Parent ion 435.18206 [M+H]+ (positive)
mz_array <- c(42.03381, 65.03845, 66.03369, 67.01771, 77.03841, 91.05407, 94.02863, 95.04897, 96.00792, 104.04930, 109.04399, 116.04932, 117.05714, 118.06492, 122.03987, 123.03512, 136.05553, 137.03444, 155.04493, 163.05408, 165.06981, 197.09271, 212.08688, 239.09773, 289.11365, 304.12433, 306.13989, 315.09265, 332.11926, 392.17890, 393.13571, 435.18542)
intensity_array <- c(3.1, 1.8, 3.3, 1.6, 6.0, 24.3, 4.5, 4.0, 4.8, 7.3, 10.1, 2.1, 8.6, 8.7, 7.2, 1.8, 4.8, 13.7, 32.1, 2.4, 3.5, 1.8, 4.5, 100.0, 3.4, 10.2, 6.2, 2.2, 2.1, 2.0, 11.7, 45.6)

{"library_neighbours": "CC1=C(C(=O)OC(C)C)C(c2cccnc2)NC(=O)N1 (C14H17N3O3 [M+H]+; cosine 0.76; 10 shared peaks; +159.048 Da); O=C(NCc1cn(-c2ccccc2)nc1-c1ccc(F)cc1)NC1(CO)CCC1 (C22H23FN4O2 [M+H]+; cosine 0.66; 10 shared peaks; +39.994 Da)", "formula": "C24H23FN4O3", "fragments": "393.13571 C21H18FN4O3+; 239.09773 C15H12FN2+; 155.04493 C6H7N2O3+; 137.03444 C6H5N2O2+; 91.05407 C7H7+", "neutral_losses": "C3H6 (propene) to 393.13571", "smiles": "CC1=C(C(=O)OC(C)C)C(c2cn(-c3ccccc3)nc2-c2ccc(F)cc2)NC(=O)N1", "instrument": "Orbitrap ID-X, MSn scans merged into one pseudo-MS2", "collision_energy": "stepped or merged NCE 20/40/45/60"}
